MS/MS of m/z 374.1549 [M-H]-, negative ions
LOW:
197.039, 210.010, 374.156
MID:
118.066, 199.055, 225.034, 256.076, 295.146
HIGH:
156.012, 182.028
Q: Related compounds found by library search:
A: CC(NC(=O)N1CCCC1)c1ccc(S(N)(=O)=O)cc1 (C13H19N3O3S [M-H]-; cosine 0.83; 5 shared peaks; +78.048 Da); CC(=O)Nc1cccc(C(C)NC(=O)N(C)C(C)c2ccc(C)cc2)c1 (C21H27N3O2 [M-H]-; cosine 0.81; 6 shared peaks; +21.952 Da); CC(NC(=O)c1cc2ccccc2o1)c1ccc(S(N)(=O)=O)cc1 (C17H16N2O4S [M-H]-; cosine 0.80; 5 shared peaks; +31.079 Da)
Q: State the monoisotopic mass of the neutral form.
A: 375.1617
Q: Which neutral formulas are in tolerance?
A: C19H25N3O3S (+1.4 ppm), C16H23F6NO2 (-3.0 ppm), C15H21N9OS (+8.5 ppm), C18H24F3NO4 (-9.5 ppm); 81 CHNOPSFCl formulas within 10 ppm
Q: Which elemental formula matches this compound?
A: C19H25N3O3S
Q: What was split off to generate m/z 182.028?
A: C11H16N2O
Q: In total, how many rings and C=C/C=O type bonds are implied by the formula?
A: 9
Q: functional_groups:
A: sulfonamide, urea, benzene ring
Q: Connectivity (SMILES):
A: Cc1ccc(CN(C)C(=O)NC(C)c2ccc(S(N)(=O)=O)cc2)c(C)c1
Q: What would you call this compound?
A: 3-[(2,4-dimethylphenyl)methyl]-3-methyl-1-[1-(4-sulfamoylphenyl)ethyl]urea
Q: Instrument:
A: Bruker timsTOF Pro 2
Q: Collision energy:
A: 40 eV
Q: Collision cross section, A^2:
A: 187.2
